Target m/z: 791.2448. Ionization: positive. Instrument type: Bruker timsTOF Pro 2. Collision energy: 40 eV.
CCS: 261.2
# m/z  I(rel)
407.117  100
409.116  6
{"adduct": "[2M+Na]+", "formula": "C18H25ClN2O3S", "fragments": "407.117 C18H25ClN2NaO3S+", "rdbe": "7"}
